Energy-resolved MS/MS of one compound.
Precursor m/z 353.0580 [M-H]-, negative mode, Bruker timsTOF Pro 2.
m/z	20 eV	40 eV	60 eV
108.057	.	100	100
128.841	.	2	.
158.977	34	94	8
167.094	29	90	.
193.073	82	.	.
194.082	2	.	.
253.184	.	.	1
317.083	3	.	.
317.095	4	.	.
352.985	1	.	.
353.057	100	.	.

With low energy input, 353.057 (C15H15Cl2N4O2-) is the prominent product ion; with high energy input, 108.057 (C5H6N3-) is.
FRAGMENTS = 193.073 C8H9N4O2-, 167.094 C7H11N4O-, 158.977 C7H5Cl2-, 108.057 C5H6N3-
FORMULA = C15H16Cl2N4O2
SMILES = Clc1cccc(Cl)c1CC(=O)NCC1CCC(c2ncn[nH]2)O1
